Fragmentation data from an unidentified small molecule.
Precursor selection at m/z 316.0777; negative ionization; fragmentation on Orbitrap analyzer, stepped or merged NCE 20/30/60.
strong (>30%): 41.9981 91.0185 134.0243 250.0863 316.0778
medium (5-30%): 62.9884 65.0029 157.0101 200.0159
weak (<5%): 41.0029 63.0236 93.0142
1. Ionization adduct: [M-H]-
2. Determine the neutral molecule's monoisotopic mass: 317.0863
3. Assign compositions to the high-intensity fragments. 250.0863 C16H12NO2-, 134.0243 C7H4NO2-, 91.0185 C6H3O-
4. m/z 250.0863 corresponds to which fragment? C16H12NO2-
5. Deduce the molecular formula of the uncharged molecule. C17H13F2NO3
6. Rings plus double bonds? 11
7. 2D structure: O=C(NC1Cc2ccccc2C1)c1ccc2c(c1)OC(F)(F)O2
